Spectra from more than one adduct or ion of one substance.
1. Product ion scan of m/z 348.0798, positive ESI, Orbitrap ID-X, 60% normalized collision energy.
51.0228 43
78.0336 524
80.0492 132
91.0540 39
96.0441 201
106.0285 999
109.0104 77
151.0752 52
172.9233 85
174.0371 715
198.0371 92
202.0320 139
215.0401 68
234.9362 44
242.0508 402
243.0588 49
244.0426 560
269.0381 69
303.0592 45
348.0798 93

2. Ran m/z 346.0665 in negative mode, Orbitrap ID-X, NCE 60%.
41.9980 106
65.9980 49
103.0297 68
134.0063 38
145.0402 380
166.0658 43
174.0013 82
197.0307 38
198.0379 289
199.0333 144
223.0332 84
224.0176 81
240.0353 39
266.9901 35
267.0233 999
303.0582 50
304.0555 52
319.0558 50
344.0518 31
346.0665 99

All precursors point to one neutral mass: 347.0725 from 348.0798 as [M+H]+, 347.0738 from 346.0665 as [M-H]-.
1. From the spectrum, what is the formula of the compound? C19H13N3O2S
2. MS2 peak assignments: from the [M-H]- precursor, 267.0233 C14H7N2O2S-, 224.0176 C13H6NOS-, 223.0332 C13H7N2S-, 198.0379 C12H8NS-, 41.9980 CNO-
3. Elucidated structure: c1ccc(C(=O)Nc2ccc(-c3nc4ccccc4s3)c(O)c2)cn1
4. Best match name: N-[4-(1,3-benzothiazol-2-yl)-3-hydroxyphenyl]nicotinamide
